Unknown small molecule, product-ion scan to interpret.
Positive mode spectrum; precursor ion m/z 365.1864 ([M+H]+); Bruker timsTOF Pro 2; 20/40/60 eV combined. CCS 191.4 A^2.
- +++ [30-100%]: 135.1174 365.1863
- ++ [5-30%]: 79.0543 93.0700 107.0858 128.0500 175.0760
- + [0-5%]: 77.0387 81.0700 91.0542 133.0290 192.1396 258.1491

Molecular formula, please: C22H24N2O3. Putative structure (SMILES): O=C(COC(=O)c1ccc2ccccc2n1)NC12CC3CC(CC(C3)C1)C2.
